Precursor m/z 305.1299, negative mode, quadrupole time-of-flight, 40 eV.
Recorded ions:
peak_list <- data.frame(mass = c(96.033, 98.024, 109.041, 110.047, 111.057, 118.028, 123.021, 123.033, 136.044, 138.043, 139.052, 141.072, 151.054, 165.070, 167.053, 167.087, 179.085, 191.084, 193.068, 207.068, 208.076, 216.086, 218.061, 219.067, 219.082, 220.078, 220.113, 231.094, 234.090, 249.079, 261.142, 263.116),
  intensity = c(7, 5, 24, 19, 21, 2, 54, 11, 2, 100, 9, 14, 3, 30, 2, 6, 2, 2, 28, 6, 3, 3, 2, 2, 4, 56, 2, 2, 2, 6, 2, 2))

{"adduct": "[M-H]-", "neutral_mass": "306.1368", "precursor_ion": "C19H17N2O2-", "fragments": "165.070 C13H9-; 138.043 C6H6N2O2-; 123.021 C5H3N2O2-", "formula": "C19H18N2O2", "rdbe": "12", "groups": "amide; benzene ring", "smiles": "Cc1noc(C)c1NC(=O)C1CC1c1cccc2ccccc12"}
